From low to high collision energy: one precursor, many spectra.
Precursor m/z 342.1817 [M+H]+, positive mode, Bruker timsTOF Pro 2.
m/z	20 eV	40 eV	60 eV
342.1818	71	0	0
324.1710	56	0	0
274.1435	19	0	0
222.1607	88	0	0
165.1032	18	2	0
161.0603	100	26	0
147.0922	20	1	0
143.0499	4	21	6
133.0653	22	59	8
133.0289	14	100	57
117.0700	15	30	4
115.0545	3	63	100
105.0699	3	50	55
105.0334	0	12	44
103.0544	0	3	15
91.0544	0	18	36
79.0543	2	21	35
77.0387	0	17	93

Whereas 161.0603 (C10H9O2+) is the most intense fragment under gentle conditions, 115.0545 (C9H7+) prevails under harsh ones.
fragments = 324.1710 C19H22N3O2+; 274.1435 C16H20NO3+; 165.1032 C9H13N2O+; 161.0603 C10H9O2+; 147.0922 C9H11N2+; 143.0499 C10H7O+; 133.0653 C9H9O+; 133.0289 C8H5O2+
formula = C19H23N3O3
smiles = O=C(NC1CC(Cn2cccn2)CC1O)c1ccccc1OC1CC1
